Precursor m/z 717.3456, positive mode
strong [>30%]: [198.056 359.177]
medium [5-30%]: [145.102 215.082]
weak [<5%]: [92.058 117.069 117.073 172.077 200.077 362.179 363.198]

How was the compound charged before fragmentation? [2M+H]+
Which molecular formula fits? C23H22N2O2
Annotate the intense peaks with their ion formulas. 359.177 C23H23N2O2+; 215.082 C12H11N2O2+; 198.056 C12H8NO2+; 145.102 C11H13+
Groups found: amide, benzene ring, pyridine
Chemical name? 3-[4-(3-benzyl-3-methylazetidine-1-carbonyl)phenoxy]pyridine
2D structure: CC1(Cc2ccccc2)CN(C(=O)c2ccc(Oc3cccnc3)cc2)C1
MS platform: Bruker timsTOF Pro 2
CE: 60 eV
Collision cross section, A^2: 273.3
